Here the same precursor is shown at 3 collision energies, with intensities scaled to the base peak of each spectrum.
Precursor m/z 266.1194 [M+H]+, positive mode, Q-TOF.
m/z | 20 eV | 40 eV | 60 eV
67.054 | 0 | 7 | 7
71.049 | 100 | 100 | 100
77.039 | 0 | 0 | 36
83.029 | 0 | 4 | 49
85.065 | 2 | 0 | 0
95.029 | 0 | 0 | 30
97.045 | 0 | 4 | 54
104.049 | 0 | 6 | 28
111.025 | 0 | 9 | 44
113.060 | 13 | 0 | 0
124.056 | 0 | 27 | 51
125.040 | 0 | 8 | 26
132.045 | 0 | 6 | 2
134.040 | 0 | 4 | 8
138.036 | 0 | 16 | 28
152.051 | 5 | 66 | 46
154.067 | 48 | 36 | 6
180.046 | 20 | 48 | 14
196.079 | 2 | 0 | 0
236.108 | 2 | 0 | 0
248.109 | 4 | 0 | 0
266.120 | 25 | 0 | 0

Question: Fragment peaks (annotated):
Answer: 180.046 C9H7FNO2+; 154.067 C8H9FNO+; 152.051 C8H7FNO+; 138.036 C7H5FNO+; 125.040 C7H6FO+; 124.056 C7H7FN+; 113.060 C6H9O2+; 111.025 C6H4FO+
Question: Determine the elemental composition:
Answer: C14H16FNO3
Question: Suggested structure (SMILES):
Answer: O=C(CC1CCCO1)N1CCOc2ccc(F)cc21
